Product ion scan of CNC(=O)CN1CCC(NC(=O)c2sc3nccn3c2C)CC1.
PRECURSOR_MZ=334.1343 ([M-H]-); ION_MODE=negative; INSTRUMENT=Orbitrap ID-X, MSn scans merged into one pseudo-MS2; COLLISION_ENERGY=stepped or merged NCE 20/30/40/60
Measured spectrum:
strong (>30%): 137.0176 97.9943
medium (5-30%): 334.1355 196.1093 139.0878 70.9835 57.9756 41.9981
